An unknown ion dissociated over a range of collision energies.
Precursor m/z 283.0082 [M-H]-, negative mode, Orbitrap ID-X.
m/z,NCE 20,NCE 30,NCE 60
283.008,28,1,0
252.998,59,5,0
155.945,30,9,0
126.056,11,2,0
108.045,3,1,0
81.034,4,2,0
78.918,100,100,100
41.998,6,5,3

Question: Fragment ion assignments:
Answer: 252.998 C10H10BrN2O-, 155.945 C5H3BrN-, 126.056 C6H8NO2-, 78.918 Br-
Question: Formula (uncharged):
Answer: C11H13BrN2O2
Question: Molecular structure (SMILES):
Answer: O=C(NC1(CCO)CC1)c1ccncc1Br
